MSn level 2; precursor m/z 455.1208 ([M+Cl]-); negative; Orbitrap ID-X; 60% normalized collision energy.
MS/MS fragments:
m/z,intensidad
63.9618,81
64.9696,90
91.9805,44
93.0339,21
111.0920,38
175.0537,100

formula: C21H25FN2O4S
smiles: O=C(COc1ccccc1)N1CCC(CNS(=O)(=O)Cc2cccc(F)c2)CC1
